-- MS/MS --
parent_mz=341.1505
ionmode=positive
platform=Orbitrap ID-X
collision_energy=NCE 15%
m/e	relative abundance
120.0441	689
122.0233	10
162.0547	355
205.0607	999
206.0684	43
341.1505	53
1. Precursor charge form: [M+H]+
2. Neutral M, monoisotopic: 340.1423
3. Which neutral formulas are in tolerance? C19H26ClFS (+1.3 ppm), C15H27F2O2PS (-1.5 ppm), C19H20N2O4 (+2.7 ppm), C9H18F6N6O (-4.1 ppm), C11H24N4O6S (+4.6 ppm); 29 CHNOPSFCl formulas within 5 ppm
4. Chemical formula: C19H20N2O4
5. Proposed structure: CCCc1ccc(OCc2ccc(C(=O)Nc3cc(C)on3)o2)cc1
6. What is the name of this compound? N-(5-methyl-3-isoxazolyl)-5-[(4-propylphenoxy)methyl]-2-furamide
